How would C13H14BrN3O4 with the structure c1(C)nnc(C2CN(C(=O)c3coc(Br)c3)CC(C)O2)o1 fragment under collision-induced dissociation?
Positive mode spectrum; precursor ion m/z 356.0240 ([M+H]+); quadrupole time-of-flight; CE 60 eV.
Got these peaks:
big peaks [30-100%]: 116.934 [C3H2Br+],144.929 [C4H2BrO+],172.925 [C5H2BrO2+]. mid-size peaks [5-30%]: 99.057 [C4H7N2O+]. small peaks [0-5%]: 127.054.
CCS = 169.8
